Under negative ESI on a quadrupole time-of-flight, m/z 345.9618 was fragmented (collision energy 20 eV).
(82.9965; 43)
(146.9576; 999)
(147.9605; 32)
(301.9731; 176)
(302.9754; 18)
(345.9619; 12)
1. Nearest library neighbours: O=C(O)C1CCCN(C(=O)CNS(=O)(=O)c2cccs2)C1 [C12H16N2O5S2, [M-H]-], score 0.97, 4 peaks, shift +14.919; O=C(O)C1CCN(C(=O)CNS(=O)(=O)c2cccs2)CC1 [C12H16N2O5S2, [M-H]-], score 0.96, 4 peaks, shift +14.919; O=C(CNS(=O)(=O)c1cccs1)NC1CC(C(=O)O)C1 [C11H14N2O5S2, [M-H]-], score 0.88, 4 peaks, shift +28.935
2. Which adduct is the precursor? [M-H]-
3. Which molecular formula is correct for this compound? C12H10ClNO5S2
4. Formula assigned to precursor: C12H9ClNO5S2-
5. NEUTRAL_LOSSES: CO2 (carbon dioxide) to 301.9731
6. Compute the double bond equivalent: 8
7. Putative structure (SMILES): Cc1cc(Cl)cc(NS(=O)(=O)c2csc(C(=O)O)c2)c1O
